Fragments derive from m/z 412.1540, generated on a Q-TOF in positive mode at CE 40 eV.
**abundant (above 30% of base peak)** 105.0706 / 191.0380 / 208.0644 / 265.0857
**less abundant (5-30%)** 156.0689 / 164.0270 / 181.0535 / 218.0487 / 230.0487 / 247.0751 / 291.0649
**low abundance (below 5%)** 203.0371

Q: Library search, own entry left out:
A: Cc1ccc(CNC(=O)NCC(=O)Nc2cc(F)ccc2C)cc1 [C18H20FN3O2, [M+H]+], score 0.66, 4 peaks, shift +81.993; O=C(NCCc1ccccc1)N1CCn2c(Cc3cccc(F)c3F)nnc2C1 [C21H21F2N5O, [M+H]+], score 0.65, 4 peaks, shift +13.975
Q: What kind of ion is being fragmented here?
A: [M+H]+
Q: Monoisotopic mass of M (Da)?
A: 411.1462
Q: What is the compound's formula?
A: C21H22ClN5O2
Q: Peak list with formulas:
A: 291.0649 C13H12ClN4O2+, 265.0857 C12H14ClN4O+, 230.0487 C12H9ClN3+, 208.0644 C10H11ClN3+, 191.0380 C10H8ClN2+, 164.0270 C9H7ClN+, 156.0689 C10H8N2+, 105.0706 C8H9+
Q: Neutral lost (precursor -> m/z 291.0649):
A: C8H11N
Q: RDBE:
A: 13
Q: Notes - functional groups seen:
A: amide, urea, benzene ring, imidazole, aryl chloride
Q: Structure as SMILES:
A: Cc1ccc(CNC(=O)NCC(=O)NCc2c(Cl)cccc2-n2ccnc2)cc1
Q: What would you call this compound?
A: N-{[2-chloro-6-(1H-imidazol-1-yl)phenyl]methyl}-2-({[(4-methylphenyl)methyl]carbamoyl}amino)acetamide
